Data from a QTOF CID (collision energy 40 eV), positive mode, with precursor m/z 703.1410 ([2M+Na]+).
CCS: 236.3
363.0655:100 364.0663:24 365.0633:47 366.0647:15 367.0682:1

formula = C14H17ClN4O2S
